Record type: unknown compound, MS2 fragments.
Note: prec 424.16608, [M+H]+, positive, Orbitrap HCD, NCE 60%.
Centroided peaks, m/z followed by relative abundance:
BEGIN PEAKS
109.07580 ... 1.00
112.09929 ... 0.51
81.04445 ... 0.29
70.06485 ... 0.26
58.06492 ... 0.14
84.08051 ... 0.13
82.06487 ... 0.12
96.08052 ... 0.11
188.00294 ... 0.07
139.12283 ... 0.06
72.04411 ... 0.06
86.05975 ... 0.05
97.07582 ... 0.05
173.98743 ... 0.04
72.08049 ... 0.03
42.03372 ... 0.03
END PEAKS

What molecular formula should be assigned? C20H27Cl2N5O
Predicted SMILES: C(c1nccn1CC)N1CCCN(C(C)C(=O)Nc2cccc(Cl)c2Cl)CC1
